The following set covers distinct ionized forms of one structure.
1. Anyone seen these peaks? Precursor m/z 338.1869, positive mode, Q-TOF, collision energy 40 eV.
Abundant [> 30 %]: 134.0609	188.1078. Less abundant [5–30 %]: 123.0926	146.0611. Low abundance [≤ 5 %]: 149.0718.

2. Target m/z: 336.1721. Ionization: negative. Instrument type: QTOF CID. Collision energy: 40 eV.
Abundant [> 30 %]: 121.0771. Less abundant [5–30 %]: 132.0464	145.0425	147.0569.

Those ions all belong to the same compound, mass 337.1796 from 338.1869 as [M+H]+, 337.1794 from 336.1721 as [M-H]-.
1. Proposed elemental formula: C20H23N3O2
2. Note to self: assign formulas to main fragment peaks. from the [M+H]+ precursor, 188.1078 C12H14NO+, 149.0718 C8H9N2O+, 146.0611 C9H8NO+, 134.0609 C8H8NO+, 123.0926 C7H11N2+
3. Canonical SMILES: O=C1c2ccccc2CN1C(C(=O)Nc1c(C)ccnc1C)C(C)C
4. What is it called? (2R)-N-(2,4-dimethylpyridin-3-yl)-3-methyl-2-(1-oxo-2,3-dihydro-1H-isoindol-2-yl)butanamide
